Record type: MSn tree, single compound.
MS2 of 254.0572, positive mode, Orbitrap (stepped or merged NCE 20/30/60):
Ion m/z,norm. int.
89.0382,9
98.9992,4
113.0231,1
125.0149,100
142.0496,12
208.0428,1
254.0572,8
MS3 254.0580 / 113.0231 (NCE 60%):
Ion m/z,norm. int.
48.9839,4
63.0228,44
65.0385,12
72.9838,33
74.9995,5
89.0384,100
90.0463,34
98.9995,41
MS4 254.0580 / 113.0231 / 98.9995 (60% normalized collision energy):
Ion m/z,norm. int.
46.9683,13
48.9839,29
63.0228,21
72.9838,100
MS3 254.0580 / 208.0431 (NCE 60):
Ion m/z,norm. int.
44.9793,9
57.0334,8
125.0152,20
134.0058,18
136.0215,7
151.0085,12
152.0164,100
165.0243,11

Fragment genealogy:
C12H13ClNO3+, minus C7H8ClN gives C5H5O3+
adduct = [M+H]+
formula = C12H12ClNO3
smiles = O=C(O)C1CC(=O)N(Cc2ccccc2Cl)C1
